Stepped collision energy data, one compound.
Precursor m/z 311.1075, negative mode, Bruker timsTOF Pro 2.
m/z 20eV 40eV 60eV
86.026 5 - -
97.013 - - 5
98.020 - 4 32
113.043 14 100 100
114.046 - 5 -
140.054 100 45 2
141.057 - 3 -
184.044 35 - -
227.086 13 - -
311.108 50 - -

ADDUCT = [M-H]-
FRAGMENTS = 227.086 C10H15N2O2S-, 140.054 C7H10NS-
FORMULA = C14H20N2O4S
SMILES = C1CN(C(=O)c2scnc2C(C)(C)C)CC(CC(=O)O)O1
